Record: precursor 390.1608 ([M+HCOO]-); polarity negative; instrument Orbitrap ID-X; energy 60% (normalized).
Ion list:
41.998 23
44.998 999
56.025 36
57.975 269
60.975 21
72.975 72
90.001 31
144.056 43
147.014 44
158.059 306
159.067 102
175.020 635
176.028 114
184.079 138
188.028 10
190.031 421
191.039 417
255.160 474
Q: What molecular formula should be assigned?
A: C17H23N5OS
Q: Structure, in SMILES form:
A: CC1CCCCC1NC(=O)CSc1nnc(-c2ccccc2)n1N
